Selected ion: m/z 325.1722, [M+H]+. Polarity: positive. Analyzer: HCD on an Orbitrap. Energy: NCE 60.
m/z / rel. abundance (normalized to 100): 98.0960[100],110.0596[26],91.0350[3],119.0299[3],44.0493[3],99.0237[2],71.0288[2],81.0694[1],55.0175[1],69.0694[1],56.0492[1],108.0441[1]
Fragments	119.0299 C5H5F2O+, 110.0596 C6H8NO+, 98.0960 C6H12N+, 91.0350 C4H5F2+, 44.0493 C2H6N+
Formula	C17H22F2N2O2
Smiles	Cc1cnccc1OCC1CCN(C(=O)C2CC(F)(F)C2)CC1
Name	4-{[1-(3,3-difluorocyclobutanecarbonyl)piperidin-4-yl]methoxy}-3-methylpyridine
